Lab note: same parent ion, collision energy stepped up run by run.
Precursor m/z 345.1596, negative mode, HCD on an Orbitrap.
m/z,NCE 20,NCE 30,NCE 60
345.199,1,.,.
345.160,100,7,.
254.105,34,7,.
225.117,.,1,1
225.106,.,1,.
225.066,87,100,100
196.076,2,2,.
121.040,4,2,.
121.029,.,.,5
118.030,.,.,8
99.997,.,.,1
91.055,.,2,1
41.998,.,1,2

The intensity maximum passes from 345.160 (C22H21N2O2-) at low energy to 225.066 (C13H9N2O2-) at high energy.
{"adduct": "[M-H]-", "formula": "C22H22N2O2", "smiles": "CCOc1ccc(C(Cc2ccccc2)NC(=O)c2ccncc2)cc1"}
